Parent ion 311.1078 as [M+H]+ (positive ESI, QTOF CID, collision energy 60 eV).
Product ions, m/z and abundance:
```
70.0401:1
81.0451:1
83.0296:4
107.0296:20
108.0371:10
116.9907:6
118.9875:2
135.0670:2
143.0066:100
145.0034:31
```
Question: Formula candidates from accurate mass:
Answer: C14H16ClFN4O (+2.8 ppm), C17H15ClN4 (+6.4 ppm), C7H10F4N10 (-6.7 ppm); 53 CHNOPSFCl formulas within 10 ppm
Question: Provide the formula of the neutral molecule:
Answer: C14H16ClFN4O
Question: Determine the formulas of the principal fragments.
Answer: 143.0066 C7H5ClF+, 108.0371 C7H5F+, 107.0296 C7H4F+
Question: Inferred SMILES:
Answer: COC1CC(c2ncn[nH]2)N(Cc2ccc(F)c(Cl)c2)C1
